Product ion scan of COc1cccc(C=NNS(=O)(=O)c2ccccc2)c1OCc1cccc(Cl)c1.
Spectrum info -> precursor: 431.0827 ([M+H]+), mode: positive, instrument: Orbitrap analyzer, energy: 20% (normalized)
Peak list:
<data>
<ion mass="125.0149" i="32"/>
<ion mass="137.0593" i="12"/>
<ion mass="165.0659" i="3"/>
<ion mass="201.0462" i="4"/>
<ion mass="229.0416" i="5"/>
<ion mass="261.0672" i="11"/>
<ion mass="274.0626" i="2"/>
<ion mass="277.0274" i="2"/>
<ion mass="278.0298" i="4"/>
<ion mass="289.0742" i="3"/>
<ion mass="290.0816" i="100"/>
<ion mass="431.0835" i="9"/>
</data>
